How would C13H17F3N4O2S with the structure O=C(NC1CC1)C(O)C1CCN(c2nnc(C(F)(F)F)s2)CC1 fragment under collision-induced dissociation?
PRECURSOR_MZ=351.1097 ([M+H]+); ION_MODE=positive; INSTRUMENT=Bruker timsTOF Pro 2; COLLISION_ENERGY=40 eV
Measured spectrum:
(77.0395, 3), (97.0660, 4) [C6H9O+], (152.1068, 2) [C9H14NO+], (170.0016, 4), (182.0000, 28) [C4H3F3N3S+], (220.0151, 3) [C7H5F3N3S+], (248.0472, 29) [C9H9F3N3S+], (266.0574, 100) [C9H11F3N3OS+]
